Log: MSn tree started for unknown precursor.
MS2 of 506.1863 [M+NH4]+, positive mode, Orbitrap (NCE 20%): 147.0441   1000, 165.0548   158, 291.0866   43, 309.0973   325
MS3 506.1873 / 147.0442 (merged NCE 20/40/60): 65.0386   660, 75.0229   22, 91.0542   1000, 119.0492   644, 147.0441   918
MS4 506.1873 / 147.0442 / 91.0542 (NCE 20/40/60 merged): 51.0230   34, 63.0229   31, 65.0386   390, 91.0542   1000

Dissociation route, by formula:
C21H32NO13+, minus C12H25NO11 gives C9H7O2+, minus C2O2 gives C7H7+
- State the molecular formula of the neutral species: C21H28O13
- What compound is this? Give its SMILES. O=C(C=Cc1ccc(O)cc1)OCC1OC(O)C(OC2OC(CO)C(O)C(O)C2O)C(O)C1O
